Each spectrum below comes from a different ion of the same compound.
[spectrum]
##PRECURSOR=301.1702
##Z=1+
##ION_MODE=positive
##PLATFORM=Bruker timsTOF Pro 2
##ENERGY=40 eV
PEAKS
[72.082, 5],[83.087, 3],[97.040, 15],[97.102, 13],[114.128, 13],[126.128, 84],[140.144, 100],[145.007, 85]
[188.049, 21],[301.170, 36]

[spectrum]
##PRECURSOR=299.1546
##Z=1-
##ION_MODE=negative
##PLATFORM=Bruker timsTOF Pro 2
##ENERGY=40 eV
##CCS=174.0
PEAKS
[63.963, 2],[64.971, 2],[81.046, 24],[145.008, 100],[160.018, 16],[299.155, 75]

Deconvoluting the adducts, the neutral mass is 300.1629 from 301.1702 as [M+H]+, 300.1619 from 299.1546 as [M-H]-.
Chemical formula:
C13H24N4O2S
Annotate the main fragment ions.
from the [M+H]+ precursor, 188.049 C6H10N3O2S+; 145.007 C4H5N2O2S+; 140.144 C9H18N+; 126.128 C8H16N+; 114.128 C7H16N+
Compound:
N-[2-(3,3-dimethylpiperidin-1-yl)ethyl]-1-methyl-1H-pyrazole-5-sulfonamide
Elucidated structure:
Cn1nccc1S(=O)(=O)NCCN1CCCC(C)(C)C1
